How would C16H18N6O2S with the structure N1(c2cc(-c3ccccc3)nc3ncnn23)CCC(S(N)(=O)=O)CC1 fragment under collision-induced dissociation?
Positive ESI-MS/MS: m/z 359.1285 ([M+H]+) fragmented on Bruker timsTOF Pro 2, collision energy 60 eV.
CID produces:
[128.050, 222]
[155.061, 192]
[170.072, 242]
[197.083, 256]
[210.090, 295]
[223.099, 202]
[224.094, 999]
[250.110, 143]
CCS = 182.9
